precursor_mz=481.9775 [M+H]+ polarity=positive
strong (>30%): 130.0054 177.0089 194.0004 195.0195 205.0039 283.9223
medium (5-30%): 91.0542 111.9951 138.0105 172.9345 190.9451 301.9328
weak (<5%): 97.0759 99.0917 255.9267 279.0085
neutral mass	480.9708
formula	C18H14BrCl2N5O2
fragments	283.9223 C9H4BrClN3O+; 194.0004 C9H5ClNO2+; 177.0089 C8H4ClN3+; 138.0105 C7H5ClN+; 91.0542 C7H7+
smiles	CNC(=O)c1cc(Cl)cc(C)c1NC(=O)c1cc(Br)nn1-c1ncccc1Cl
name	Chlorantraniliprole
instrument	Orbitrap ID-X
collision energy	NCE 60%
